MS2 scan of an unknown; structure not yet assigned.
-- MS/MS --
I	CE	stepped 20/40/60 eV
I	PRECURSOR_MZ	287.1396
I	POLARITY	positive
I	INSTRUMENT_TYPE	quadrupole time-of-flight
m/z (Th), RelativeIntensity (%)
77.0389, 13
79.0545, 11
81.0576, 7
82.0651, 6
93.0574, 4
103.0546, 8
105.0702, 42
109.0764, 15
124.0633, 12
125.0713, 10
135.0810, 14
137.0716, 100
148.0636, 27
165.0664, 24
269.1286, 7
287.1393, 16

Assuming [M+H]+, subtracting the adduct gives 287.1396 - 1.0073 = 286.1323 Da for the neutral.
Entry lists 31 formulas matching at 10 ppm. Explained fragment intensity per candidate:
C16H18N2O3 +2.0 ppm, 100%
C11H19ClN6O +5.0 ppm, 100%
C10H19N6O2P +5.6 ppm, 100%
Fragment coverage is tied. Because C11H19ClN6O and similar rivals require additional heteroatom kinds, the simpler C16H18N2O3 is chosen (+2.0 ppm; RDBE 9).
The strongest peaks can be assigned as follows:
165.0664 C8H9N2O2+, loss of C8H10O
148.0636 C8H8N2O+, loss of C8H11O2
137.0716 C7H9N2O+, loss of C9H10O2
135.0810 C9H11O+, loss of C7H8N2O2
124.0633 C6H8N2O+, loss of C10H11O2
109.0764 C6H9N2+, loss of C10H10O3
105.0702 C8H9+, loss of C8H10N2O3
79.0545 C6H7+, loss of C10H12N2O3
77.0389 C6H5+, loss of C10H14N2O3; phenyl
Putative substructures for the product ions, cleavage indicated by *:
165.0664 *CC(=O)Nc1cccn(C)c1=O
135.0810 *COc1c(C)cccc1C
124.0633 *Nc1cccn(C)c1=O
105.0702 *c1c(C)cccc1C
Formula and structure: C16H18N2O3; Cc1cccc(C)c1OCC(=O)Nc1cccn(C)c1=O
